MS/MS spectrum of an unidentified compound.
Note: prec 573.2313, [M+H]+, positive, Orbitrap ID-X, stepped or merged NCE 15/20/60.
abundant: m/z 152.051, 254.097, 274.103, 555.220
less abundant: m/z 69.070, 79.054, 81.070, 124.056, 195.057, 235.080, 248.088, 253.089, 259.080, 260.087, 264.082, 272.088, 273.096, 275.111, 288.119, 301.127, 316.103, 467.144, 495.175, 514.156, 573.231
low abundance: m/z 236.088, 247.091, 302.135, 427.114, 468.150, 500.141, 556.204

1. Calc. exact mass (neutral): 572.2235
2. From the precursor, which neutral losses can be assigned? H2O (water) to 555.220
3. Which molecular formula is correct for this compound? C32H30F2N4O4
4. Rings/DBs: 19
5. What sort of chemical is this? Organoheterocyclic compounds > Indoles and derivatives > Carbazoles
6. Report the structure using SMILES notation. Cc1c(-c2c(F)cc(C(N)=O)c3[nH]c4c(c23)CCC(C(C)(C)O)C4)cccc1-n1c(=O)c2cccc(F)c2n(C)c1=O
